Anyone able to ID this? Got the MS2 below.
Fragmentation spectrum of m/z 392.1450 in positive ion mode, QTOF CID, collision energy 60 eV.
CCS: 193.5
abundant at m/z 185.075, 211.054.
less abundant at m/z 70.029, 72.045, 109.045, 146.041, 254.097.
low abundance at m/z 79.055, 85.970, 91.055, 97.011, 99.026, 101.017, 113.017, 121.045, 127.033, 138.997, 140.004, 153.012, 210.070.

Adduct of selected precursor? [M+H]+
Give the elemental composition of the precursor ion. C19H23FN3O3S+
Assigned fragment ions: 185.075 C8H13N2OS+; 146.041 C9H5FN+; 109.045 C7H6F+; 72.045 C3H6NO+; 70.029 C3H4NO+
Top-ranked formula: C19H22FN3O3S
Functional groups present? urea; benzene ring; morpholine; thiazole; aryl fluoride
Which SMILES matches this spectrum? O=C(Nc1ncc(C2CCOCC2)s1)N1CCOCC1c1ccc(F)cc1
